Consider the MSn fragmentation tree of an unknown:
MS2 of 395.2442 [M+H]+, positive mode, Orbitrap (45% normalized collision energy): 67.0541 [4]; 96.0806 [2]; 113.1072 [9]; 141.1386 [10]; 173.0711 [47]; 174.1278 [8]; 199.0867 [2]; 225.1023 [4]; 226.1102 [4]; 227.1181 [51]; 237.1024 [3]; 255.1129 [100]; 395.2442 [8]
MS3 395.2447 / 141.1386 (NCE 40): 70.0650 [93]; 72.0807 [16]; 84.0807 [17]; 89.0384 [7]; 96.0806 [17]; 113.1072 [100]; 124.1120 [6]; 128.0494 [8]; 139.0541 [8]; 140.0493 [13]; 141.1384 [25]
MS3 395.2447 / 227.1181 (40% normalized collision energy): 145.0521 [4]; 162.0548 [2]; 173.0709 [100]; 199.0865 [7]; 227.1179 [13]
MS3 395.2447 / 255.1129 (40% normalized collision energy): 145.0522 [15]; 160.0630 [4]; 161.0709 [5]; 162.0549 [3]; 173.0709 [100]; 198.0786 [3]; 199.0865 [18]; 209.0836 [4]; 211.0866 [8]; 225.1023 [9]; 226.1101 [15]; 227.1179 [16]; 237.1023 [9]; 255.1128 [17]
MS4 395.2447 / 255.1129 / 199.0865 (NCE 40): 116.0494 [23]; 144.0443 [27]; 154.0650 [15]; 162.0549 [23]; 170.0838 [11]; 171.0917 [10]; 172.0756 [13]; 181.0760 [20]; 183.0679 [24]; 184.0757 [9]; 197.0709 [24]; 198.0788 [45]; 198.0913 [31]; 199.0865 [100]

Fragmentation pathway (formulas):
C23H31N4O2+, minus C15H14N2O2 gives C8H17N2+
C23H31N4O2+, minus C9H16N2O gives C14H15N2O+
C23H31N4O2+, minus C8H16N2 gives C15H15N2O2+, minus C3H4O gives C12H11N2O+
FORMULA: C23H30N4O2
SMILES: O=C(C1CCN(c2ccc3cccc(O)c3n2)CC1)N1CCC(N2CCCC2)C1
